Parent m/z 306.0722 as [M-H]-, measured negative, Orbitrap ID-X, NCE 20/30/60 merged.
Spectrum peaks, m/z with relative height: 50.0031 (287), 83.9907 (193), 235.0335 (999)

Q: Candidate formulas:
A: C14H14FN3O2S (+1.3 ppm), C9H17F4N3S2 (-1.7 ppm), C8H20Cl2FN5S (-1.9 ppm), C11H15F2N3O3S (-2.4 ppm), C19H11F2NO (-4.5 ppm); 24 CHNOPSFCl formulas within 5 ppm
Q: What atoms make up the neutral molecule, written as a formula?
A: C14H14FN3O2S
Q: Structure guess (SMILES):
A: CCNC(=O)c1nc(C(=O)NCc2ccccc2F)cs1
